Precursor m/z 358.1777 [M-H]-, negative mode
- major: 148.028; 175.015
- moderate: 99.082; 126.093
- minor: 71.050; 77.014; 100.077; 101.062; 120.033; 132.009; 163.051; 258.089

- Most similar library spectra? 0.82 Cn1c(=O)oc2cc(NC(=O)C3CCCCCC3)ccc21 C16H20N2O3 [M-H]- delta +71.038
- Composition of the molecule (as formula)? C19H25N3O4
- Groups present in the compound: amide; benzene ring; piperidine
- 2D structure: CCC(C)C(=O)N1CCCC(C(=O)Nc2ccc3c(c2)oc(=O)n3C)C1
- Which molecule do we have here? N-(3-methyl-2-oxo-2,3-dihydro-1,3-benzoxazol-6-yl)-1-(2-methylbutanoyl)piperidine-3-carboxamide
- MS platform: Bruker timsTOF Pro 2
- Which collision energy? 60 eV
- Collision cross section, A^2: 194.2
